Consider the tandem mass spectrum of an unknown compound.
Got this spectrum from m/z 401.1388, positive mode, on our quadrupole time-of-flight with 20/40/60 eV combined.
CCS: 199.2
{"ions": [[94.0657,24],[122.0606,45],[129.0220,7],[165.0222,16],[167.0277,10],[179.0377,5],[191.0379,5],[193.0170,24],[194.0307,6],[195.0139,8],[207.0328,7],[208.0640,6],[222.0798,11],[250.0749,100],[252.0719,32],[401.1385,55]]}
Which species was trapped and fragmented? [M+H]+. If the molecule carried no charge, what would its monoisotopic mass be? 400.1302. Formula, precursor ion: C20H22ClN4O3+. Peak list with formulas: 250.0749 C12H13ClN3O+, 222.0798 C11H13ClN3+, 208.0640 C10H11ClN3+, 207.0328 C10H8ClN2O+, 193.0170 C9H6ClN2O+, 165.0222 C8H6ClN2+, 122.0606 C7H8NO+, 94.0657 C6H8N+. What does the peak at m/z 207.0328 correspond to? C10H8ClN2O+. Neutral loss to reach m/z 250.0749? C8H9NO2. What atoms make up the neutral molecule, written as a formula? C20H21ClN4O3. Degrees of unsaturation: 12. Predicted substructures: amide; methoxy; tertiary amine; benzene ring; pyridine; pyrimidine; aryl chloride. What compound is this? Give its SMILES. CCN(CC(=O)Nc1ccccc1OC)Cc1cc(=O)n2cc(Cl)ccc2n1.
